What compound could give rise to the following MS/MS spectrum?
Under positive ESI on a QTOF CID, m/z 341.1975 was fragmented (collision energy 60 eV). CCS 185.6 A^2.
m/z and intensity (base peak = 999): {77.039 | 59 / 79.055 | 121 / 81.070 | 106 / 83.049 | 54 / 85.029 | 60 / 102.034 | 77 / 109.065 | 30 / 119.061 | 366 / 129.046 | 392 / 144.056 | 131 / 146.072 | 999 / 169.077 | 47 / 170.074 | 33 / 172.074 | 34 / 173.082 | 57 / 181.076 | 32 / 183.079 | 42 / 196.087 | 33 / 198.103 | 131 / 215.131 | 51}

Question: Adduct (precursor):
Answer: [M+H]+
Question: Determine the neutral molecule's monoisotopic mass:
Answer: 340.1899
Question: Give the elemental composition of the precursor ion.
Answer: C19H25N4O2+
Question: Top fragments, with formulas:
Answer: 198.103 C12H12N3+; 146.072 C8H8N3+; 129.046 C8H5N2+
Question: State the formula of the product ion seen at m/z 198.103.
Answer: C12H12N3+
Question: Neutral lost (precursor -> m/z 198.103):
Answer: C7H13NO2
Question: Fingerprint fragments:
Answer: 77.039 = phenyl
Question: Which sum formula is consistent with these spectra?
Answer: C19H24N4O2
Question: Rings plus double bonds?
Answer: 10
Question: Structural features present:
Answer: amide, aniline nitrogen, benzene ring, pyrrolidine
Question: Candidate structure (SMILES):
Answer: O=C(CC1CCCOC1)Nc1nc2ccccc2nc1N1CCCC1
Question: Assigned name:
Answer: 2-(oxan-3-yl)-N-[3-(pyrrolidin-1-yl)quinoxalin-2-yl]acetamide
